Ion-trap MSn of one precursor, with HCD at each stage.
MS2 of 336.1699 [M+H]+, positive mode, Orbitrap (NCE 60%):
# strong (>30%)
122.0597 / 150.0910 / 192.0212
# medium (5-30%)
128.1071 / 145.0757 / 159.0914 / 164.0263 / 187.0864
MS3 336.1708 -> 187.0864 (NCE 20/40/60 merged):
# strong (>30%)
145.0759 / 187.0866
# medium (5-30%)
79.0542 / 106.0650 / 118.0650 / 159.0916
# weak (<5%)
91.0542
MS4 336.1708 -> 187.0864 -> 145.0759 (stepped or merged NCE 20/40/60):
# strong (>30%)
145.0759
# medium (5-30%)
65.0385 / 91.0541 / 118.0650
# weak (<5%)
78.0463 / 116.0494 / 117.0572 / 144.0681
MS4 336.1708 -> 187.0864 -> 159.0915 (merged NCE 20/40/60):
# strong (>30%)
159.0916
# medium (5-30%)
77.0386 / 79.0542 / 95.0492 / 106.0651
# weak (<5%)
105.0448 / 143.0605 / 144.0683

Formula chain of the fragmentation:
C20H22N3O2+ -(C9H11NO)-> C11H11N2O+ -(C2H2O)-> C9H9N2+
C20H22N3O2+ -(C9H11NO)-> C11H11N2O+ -(CO)-> C10H11N2+
1. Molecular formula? C20H21N3O2
2. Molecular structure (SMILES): CCOc1ccc(N2CC(c3nc4ccc(C)cc4[nH]3)CC2=O)cc1
